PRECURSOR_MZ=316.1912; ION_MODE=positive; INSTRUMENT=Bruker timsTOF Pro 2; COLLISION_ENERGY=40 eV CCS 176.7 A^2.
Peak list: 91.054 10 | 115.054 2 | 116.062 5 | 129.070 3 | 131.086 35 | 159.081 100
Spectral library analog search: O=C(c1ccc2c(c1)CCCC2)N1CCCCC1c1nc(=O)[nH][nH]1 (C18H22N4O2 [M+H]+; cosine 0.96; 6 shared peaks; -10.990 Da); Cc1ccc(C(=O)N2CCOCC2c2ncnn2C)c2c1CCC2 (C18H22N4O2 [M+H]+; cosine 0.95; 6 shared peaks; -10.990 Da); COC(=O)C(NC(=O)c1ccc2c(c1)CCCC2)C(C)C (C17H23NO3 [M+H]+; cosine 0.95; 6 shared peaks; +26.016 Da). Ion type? [M+H]+. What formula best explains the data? C19H25NO3. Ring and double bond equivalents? 8. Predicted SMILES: Cc1ccc(C(=O)NC2CC(O)C23CCOCC3)c2c1CCC2.
